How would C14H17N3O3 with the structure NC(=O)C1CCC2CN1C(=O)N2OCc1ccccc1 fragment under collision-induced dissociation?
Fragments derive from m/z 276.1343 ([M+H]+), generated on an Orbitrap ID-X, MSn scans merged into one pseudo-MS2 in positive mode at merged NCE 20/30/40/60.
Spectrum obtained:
mz = np.array([41.039,51.023,63.023,65.038,82.065,91.054,125.071,276.134])
RelativeIntensity = np.array([29,49,50,449,21,999,21,45])
